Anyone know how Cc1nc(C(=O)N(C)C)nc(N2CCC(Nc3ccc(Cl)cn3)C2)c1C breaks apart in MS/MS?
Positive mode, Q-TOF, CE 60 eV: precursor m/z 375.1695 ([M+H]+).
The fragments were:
153.022 ... 100 "C7H6ClN2+", 181.054 ... 18 "C9H10ClN2+", 111.996 ... 10 "C5H3ClN+", 134.072 ... 6 "C7H8N3+", 174.104 ... 6, 166.030 ... 6, 164.027 ... 5 "C9H7ClN+"
CCS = 188.6
